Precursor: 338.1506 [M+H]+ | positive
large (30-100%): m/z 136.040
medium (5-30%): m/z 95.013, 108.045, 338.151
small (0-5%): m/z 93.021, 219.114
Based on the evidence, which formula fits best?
C19H19N3O3
Report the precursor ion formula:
C19H20N3O3+
What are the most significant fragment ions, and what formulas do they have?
219.114 C12H15N2O2+, 136.040 C7H6NO2+, 108.045 C6H6NO+
Unsaturation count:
12
Tentative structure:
COc1ccc(C(=O)N2CCCCC2c2nc3ccccc3o2)cn1
Instrument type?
Bruker timsTOF Pro 2
Collision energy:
stepped 20/40/60 eV
CCS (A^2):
181.6
